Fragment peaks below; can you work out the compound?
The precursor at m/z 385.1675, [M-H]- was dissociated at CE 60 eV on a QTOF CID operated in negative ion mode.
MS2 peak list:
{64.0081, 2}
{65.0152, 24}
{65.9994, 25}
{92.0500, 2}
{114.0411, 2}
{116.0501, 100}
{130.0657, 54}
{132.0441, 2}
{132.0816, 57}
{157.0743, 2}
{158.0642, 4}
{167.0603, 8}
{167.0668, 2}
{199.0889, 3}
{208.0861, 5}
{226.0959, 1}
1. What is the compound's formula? C23H22N4O2
2. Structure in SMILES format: CC1Cc2ccccc2N1C(=O)c1cc(C(=O)N2c3ccccc3CC2C)[nH]n1
